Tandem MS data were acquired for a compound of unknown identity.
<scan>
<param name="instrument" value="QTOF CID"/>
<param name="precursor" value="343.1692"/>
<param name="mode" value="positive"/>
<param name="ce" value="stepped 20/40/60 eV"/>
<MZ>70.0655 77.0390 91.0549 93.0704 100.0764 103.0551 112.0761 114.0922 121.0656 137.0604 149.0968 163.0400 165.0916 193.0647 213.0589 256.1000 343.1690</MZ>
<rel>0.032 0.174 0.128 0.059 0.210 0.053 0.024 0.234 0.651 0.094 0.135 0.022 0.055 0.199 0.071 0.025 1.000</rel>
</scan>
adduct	[M+H]+
formula	C16H26N2O4S
smiles	CCOc1cc(C)c(S(=O)(=O)NCCN2CCOCC2)cc1C
name	4-ethoxy-2,5-dimethyl-N-[2-(morpholin-4-yl)ethyl]benzene-1-sulfonamide
